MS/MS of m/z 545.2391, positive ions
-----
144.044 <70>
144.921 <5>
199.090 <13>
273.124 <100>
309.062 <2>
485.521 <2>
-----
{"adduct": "[2M+H]+", "formula": "C15H16N2O3", "precursor_ion": "C30H33N4O6+", "fragments": "273.124 C15H17N2O3+; 144.044 C9H6NO+", "rdbe": "9", "smiles": "O=C(O)CC1CCCN1C(=O)c1ccc2[nH]ccc2c1", "instrument": "Bruker timsTOF Pro 2", "collision_energy": "20/40/60 eV combined", "ccs": "221.6"}
